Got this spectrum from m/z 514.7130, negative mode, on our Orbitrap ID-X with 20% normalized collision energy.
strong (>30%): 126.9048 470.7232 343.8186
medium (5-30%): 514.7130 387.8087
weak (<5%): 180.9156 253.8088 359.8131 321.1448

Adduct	[M-H]-
Formula	C7H3I3O3
Precursor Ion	C7H2I3O3-
Fragments	470.7232 C6H2I3O-; 387.8087 C7H2I2O3-; 343.8186 C6H2I2O-; 126.9048 I-
Neutral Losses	CO2 (carbon dioxide) to 470.7232; I (an iodine radical) to 387.8087
Diagnostic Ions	126.9048 = iodide
Smiles	O=C(O)c1c(I)cc(I)c(O)c1I
Name	3-Hydroxy-2,4,6-triiodobenzoic acid
